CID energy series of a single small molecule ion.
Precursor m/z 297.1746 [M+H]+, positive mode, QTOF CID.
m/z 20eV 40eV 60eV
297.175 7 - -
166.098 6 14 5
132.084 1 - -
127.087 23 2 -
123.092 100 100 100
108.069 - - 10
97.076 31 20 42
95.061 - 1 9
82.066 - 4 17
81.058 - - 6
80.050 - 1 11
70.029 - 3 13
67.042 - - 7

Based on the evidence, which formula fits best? C14H24N4OS
What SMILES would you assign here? CSC1CCC(NC(=O)NC(C)c2cn(C)nc2C)C1
